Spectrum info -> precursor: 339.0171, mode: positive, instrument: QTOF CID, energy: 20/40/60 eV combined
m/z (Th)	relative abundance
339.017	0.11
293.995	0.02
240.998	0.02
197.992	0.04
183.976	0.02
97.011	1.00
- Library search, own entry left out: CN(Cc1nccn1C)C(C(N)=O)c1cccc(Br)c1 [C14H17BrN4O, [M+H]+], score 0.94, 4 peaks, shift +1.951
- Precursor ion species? [M+H]+
- Write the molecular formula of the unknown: C14H15BrN2OS
- Exercise: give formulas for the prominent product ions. 197.992 C8H9BrN+; 97.011 C5H5S+
- Can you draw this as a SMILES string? CN(Cc1ccsc1)C(C(N)=O)c1cccc(Br)c1
